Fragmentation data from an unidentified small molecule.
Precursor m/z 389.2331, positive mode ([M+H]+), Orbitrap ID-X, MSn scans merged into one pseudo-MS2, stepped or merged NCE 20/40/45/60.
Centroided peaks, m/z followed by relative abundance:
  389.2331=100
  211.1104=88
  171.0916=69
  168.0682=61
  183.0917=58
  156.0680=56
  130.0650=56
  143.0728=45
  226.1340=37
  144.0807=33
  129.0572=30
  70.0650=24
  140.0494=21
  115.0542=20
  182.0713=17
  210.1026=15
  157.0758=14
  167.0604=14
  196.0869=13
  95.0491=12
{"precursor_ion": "C24H29N4O+", "formula": "C24H28N4O", "rdbe": "13", "smiles": "Cc1cc(C)c(NC(=O)CN2CCN(c3ccnc4ccccc34)CC2)c(C)c1"}
